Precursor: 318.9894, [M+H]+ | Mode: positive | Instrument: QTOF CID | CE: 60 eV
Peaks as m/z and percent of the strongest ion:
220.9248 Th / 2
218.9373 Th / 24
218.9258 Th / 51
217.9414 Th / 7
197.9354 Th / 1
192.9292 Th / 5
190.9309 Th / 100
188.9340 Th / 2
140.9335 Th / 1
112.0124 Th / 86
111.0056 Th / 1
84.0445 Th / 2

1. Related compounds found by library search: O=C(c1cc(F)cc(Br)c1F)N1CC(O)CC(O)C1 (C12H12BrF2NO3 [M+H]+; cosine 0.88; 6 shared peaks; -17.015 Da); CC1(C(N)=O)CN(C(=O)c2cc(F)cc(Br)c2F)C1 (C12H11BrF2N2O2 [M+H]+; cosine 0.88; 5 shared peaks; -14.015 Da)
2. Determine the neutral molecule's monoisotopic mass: 317.9815
3. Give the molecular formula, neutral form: C11H9BrF2N2O2
4. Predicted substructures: amide; lactam; benzene ring; aryl fluoride; aryl bromide
5. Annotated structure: O=C(NC1CCNC1=O)c1cc(F)cc(Br)c1F
